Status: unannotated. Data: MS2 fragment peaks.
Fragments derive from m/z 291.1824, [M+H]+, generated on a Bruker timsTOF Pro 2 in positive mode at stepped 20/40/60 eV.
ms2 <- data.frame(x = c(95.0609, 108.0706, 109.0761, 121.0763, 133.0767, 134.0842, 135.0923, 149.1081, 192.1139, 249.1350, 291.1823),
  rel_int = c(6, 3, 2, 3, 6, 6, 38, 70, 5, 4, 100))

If [M+H]+ is correct, the neutral compound is 291.1824 - 1.0073 = 290.1751 Da.
My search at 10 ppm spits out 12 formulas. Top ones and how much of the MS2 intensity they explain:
C8H22N10S +0.6 ppm, 42%
C13H27N2O3P -2.8 ppm, 14%
C15H22N4O2 +2.9 ppm, 98%
C8H19FN10O +8.2 ppm, 94%
C10H20F2N8 -9.6 ppm, 88%
The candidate C15H22N4O2 wins on explained fragment intensity; error +2.9 ppm, RDBE 7.
The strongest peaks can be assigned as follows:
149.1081 C9H13N2+, loss of C6H10N2O2
135.0923 C8H11N2+, loss of C7H12N2O2
134.0842 C8H10N2+, loss of C7H13N2O2
133.0767 C8H9N2+, loss of C7H14N2O2
95.0609 C5H7N2+, loss of C10H16N2O2
Portions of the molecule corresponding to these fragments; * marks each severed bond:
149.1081 *CC1CCCn2cc(C)nc21
135.0923 *C1CCCn2cc(C)nc21
134.0842 *C1CCCn2cc(C)nc21
133.0767 *C1CCCn2cc(C)nc21
Note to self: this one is Cc1cn2c(n1)C(CN1C(=O)CN(C(C)C)C1=O)CCC2, C15H22N4O2.
